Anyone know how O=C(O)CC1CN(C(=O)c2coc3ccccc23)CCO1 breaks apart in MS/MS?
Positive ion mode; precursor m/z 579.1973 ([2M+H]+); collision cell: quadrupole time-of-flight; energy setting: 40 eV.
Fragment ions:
strong (>30%): 145.029 [C9H5O2+] 290.101 [C15H16NO5+] 128.071 [C6H10NO2+]
medium (5-30%): 230.082 [C13H12NO3+] 221.086 147.032
weak (<5%): 86.060 [C4H8NO+] 147.065
